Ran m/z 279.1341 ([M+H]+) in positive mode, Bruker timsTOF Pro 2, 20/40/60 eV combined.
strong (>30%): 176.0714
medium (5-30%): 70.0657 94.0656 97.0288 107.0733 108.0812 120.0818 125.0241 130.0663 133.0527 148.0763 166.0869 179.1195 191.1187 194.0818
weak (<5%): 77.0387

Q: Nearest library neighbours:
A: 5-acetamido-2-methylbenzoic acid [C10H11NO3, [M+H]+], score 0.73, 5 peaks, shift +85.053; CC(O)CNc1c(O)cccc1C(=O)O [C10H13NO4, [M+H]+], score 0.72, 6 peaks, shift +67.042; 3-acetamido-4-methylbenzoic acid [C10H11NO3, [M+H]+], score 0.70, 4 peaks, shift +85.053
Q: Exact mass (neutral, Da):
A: 278.1267
Q: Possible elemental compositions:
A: C14H18N2O4 (+0.6 ppm), C12H20F2N2OS (+1.4 ppm), C12H23FN2S2 (-6.6 ppm); 19 CHNOPSFCl formulas within 10 ppm
Q: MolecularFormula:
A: C14H18N2O4
Q: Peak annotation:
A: 194.0818 C10H12NO3+, 176.0714 C10H10NO2+, 94.0656 C6H8N+
Q: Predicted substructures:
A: amide, tertiary amine
Q: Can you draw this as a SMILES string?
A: C1CC1NC(=O)CN(Cc1cc(=O)c(O)co1)C1CC1
